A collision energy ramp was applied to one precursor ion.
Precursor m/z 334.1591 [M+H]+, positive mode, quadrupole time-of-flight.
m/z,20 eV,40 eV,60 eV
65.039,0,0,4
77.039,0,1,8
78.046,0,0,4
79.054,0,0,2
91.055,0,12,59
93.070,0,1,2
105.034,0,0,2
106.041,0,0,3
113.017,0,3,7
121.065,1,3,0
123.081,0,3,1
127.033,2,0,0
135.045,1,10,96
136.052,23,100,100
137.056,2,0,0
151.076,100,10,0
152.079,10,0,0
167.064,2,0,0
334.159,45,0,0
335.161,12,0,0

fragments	151.076 C9H11O2+; 135.045 C8H7O2+; 91.055 C7H7+
formula	C17H23N3O2S
smiles	COc1cccc(CNC2CCN(c3nccs3)CC2)c1OC
